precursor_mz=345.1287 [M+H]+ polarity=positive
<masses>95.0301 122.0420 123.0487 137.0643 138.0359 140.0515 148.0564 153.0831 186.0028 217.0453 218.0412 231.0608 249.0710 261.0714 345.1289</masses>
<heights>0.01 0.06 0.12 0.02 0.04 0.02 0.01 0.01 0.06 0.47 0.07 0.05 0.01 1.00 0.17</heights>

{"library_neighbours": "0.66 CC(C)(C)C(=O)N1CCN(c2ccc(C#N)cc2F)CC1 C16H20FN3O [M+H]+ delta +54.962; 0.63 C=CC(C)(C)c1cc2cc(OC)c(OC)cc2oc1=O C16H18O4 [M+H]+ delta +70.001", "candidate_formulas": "C16H17FN6S (-1.5 ppm), C15H21FN2O4S (+2.4 ppm), C13H26FO5PS (-2.4 ppm); 81 CHNOPSFCl formulas within 10 ppm", "formula": "C15H21FN2O4S", "smiles": "CNS(=O)(=O)c1ccc(N2CCOC3(CCCOC3)C2)c(F)c1", "instrument": "Bruker timsTOF Pro 2", "collision_energy": "stepped 20/40/60 eV", "ccs": "180.6"}
